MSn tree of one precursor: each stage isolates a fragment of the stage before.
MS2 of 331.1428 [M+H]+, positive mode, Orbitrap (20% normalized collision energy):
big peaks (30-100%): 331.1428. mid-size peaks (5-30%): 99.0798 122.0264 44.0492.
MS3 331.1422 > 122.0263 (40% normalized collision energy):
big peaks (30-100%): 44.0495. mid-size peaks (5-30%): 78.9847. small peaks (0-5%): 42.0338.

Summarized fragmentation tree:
C13H23N4O4S+ -(C10H15N3O2)-> C3H8NO2S+
- Which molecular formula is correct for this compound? C13H22N4O4S
- Tentative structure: CN(CC(=O)Nc1cnn(CC2CCOCC2)c1)S(C)(=O)=O
